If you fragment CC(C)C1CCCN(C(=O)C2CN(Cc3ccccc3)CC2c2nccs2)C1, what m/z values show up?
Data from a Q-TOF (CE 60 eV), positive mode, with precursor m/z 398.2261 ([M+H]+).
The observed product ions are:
80.0504	4
91.0548	100
97.0114	4
123.0142	5
124.0221	63
128.1442	7
151.0330	3
152.0171	37
CCS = 198.5
